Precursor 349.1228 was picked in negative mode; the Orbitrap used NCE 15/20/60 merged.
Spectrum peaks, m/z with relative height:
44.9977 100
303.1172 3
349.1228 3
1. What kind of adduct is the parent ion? [M+HCOO]-
2. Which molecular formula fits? C16H20N2O2S
3. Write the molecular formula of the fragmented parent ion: C17H21N2O4S-
4. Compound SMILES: O=C(NCc1cc2ccccc2s1)NC1CCCC(O)C1
